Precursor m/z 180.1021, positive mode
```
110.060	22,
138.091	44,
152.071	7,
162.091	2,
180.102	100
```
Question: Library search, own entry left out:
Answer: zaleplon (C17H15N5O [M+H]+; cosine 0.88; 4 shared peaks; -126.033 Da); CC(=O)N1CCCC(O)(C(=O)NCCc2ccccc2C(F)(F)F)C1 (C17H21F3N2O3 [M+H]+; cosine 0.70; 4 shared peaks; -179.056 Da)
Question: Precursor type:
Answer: [M+H]+
Question: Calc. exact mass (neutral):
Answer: 179.0946
Question: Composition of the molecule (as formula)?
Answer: C10H13NO2
Question: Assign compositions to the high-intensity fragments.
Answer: 152.071 C8H10NO2+; 138.091 C8H12NO+; 110.060 C6H8NO+
Question: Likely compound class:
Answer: Benzene and substituted derivatives / Anilides
Question: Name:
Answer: phenacetin
Question: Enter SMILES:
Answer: CCOc1ccc(NC(C)=O)cc1
Question: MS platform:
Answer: Orbitrap ID-X
Question: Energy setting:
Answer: NCE 20
